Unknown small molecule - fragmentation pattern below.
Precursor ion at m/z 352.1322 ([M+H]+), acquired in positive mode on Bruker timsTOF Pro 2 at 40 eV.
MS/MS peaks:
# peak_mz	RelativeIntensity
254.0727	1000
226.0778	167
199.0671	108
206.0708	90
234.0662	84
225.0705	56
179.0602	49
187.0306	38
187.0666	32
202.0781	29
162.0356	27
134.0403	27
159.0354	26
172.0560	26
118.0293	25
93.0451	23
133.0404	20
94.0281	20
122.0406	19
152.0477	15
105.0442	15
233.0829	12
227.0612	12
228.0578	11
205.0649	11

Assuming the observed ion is [M+H]+, M is 352.1322 - 1.0073 = 351.1249 Da.
Candidates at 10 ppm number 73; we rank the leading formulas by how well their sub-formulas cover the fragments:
C17H14FN7O +1.5 ppm, 96%
C10H22N7O3PS +1.9 ppm, 95%
C11H22ClN7O2S +1.4 ppm, 94%
C8H23ClFN7O3S -1.8 ppm, 82%
Rather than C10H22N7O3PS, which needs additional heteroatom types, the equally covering C17H14FN7O is selected (+1.5 ppm, RDBE 14).
Main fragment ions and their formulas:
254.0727 C14H9FN3O+, loss of C3H6N4
234.0662 C14H8N3O+, loss of C3H7FN4
226.0778 C13H9FN3+, loss of C4H6N4O
206.0708 C13H8N3+, loss of C4H7FN4O
187.0306 C10H4FN2O+, loss of C7H11N5
Cleavage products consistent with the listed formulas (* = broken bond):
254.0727 *C(=O)c1cnn(-c2ccccc2F)c1-n1cccc1
234.0662 *C(=O)c1cnn(-c2ccccc2*)c1-n1cccc1
226.0778 *c1cnn(-c2ccccc2F)c1-n1cccc1
206.0708 *c1ccccc1-n1ncc(*)c1-n1cccc1
Identified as O=C(NCc1c[nH]nn1)c1cnn(-c2ccccc2F)c1-n1cccc1 (molecular formula C17H14FN7O).
